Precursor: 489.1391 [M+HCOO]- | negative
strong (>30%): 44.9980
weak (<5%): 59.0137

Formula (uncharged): C24H25FO5S
Chemical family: Organic oxygen compounds > Organooxygen compounds > Carbohydrates and carbohydrate conjugates
Annotated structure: Cc1ccc(C2OC(CO)C(O)C(O)C2O)cc1Cc1ccc(-c2ccc(F)cc2)s1
So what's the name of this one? Canagliflozin
Instrument: Orbitrap ID-X
CE: 60% (normalized)
